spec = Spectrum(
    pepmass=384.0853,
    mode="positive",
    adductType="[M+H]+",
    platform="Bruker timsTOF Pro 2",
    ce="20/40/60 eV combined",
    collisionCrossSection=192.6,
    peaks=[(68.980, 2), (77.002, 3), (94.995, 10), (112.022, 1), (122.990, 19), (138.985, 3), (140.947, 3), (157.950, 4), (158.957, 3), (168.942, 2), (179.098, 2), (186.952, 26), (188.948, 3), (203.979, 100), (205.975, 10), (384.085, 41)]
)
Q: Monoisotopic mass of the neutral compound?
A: 383.0774
Q: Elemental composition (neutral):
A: C16H18FN3O3S2
Q: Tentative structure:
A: Cc1cc(S(N)(=O)=O)sc1C(=O)N1CCN(c2ccccc2F)CC1
